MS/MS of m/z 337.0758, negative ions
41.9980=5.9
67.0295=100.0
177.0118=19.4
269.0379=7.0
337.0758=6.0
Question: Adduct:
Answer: [M-H]-
Question: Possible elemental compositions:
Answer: C9H18N6O4S2 (-0.1 ppm), C16H18O6S (+2.0 ppm), C17H14N4O2S (-2.0 ppm), C12H17F3N4S2 (-4.7 ppm); 46 CHNOPSFCl formulas within 5 ppm
Question: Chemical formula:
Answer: C17H14N4O2S
Question: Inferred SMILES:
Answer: O=C(NCC(c1ccco1)n1cccn1)c1ccc2ncsc2c1
Question: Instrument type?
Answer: Orbitrap ID-X
Question: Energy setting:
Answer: 30% (normalized)
